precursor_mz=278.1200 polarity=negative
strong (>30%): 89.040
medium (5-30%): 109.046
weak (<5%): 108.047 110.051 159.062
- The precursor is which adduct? [M-H]-
- What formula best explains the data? C15H18FNO3
- Annotated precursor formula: C15H17FNO3-
- Give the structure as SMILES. Cc1c(F)cccc1C(=O)N1CCC(CC(=O)O)CC1
- Instrument: Bruker timsTOF Pro 2
- Which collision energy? 60 eV
- Collision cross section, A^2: 174.4
